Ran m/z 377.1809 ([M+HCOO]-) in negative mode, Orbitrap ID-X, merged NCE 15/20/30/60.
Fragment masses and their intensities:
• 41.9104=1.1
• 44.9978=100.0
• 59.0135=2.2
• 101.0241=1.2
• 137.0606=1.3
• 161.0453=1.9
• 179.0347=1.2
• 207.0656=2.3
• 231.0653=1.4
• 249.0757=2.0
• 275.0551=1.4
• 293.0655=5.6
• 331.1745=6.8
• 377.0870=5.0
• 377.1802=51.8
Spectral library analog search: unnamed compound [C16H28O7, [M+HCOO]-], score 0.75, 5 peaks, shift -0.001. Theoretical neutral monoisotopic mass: 332.1835. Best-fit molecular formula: C16H28O7. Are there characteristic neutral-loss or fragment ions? 59.0135 = acetate or sugar cross-ring ion. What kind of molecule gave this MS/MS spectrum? Organooxygen compounds. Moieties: alcohol, glycoside. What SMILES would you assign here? CC1(C)OC2(C)CCC1CC2OC1OC(CO)C(O)C(O)C1O. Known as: (1R,4S,6R)-1,3,3-Trimethyl-2-oxabicyclo[2.2.2]oct-6-yl beta-D-glucopyranoside. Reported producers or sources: Atractylodes lancea, Atractylodes japonica, Salvia officinalis and others.
